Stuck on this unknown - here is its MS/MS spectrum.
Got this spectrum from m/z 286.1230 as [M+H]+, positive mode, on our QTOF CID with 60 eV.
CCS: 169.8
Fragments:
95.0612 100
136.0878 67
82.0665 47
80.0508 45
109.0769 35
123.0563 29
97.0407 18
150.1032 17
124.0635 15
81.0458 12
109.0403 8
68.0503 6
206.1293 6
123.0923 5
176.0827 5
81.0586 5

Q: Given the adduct [M+H]+, what is the neutral mass? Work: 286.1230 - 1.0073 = 285.1157 Da.
30 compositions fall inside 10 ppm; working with C12H19N3O3S (+3.5 ppm; RDBE 5).
Candidate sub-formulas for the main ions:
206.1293 C11H16N3O+, loss of CH4O2S
176.0827 C9H10N3O+, loss of C3H10O2S
150.1032 C8H12N3+, loss of C4H8O3S
136.0878 C7H10N3+, loss of C5H10O3S
123.0923 C7H11N2+, loss of C5H9NO3S
81.0458 C4H5N2+, loss of C8H15NO3S
Structural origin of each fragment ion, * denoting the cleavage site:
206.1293 *C(C)C(=O)Nc1cnc(C(C)(C)C)nc1
176.0827 *C(=O)Nc1cnc(C(C)(C)C)nc1
150.1032 *Nc1cnc(C(C)(C)C)nc1
81.0458 *c1cnc(*)nc1
Result: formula C12H19N3O3S, SMILES S(C)(=O)(=O)C(C)C(=O)Nc1cnc(C(C)(C)C)nc1
